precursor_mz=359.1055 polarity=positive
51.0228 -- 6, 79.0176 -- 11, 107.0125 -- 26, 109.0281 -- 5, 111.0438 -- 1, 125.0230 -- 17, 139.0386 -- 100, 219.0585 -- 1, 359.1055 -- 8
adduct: [M+H]+
candidate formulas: C18H18N2O4S (-1.4 ppm), C12H19N6O3PS (+1.5 ppm), C20H19ClO4 (+2.9 ppm), C9H17F3N8S2 (+3.5 ppm), C17H16FN4O2P (-3.5 ppm); 62 CHNOPSFCl formulas within 5 ppm
formula: C18H18N2O4S
fragments: 139.0386 C7H7O3+, 125.0230 C6H5O3+, 107.0125 C6H3O2+, 79.0176 C5H3O+, 51.0228 C4H3+
smiles: COC(=O)c1coc(Cn2cnc3sc4c(c3c2=O)CCC(C)C4)c1
instrument: Orbitrap ID-X
collision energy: stepped or merged NCE 20/30/60
